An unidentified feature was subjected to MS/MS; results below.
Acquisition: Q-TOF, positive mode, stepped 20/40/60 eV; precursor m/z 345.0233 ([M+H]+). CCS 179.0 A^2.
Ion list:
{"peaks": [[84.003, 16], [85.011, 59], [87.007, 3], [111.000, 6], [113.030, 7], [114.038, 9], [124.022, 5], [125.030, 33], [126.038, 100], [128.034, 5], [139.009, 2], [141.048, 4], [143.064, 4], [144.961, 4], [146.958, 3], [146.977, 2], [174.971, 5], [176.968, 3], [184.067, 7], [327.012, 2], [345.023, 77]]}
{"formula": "C14H14Cl2N2O2S", "name": "2-(2,5-dichlorophenoxy)-N-[2-(2-methyl-1,3-thiazol-4-yl)ethyl]acetamide", "smiles": "Cc1nc(CCNC(=O)COc2cc(Cl)ccc2Cl)cs1"}
